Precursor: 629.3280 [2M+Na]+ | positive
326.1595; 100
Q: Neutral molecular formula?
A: C15H21N5O2
Q: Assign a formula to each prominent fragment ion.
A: 326.1595 C15H21N5NaO2+
Q: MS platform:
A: Bruker timsTOF Pro 2
Q: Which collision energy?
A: 40 eV
Q: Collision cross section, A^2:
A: 246.4
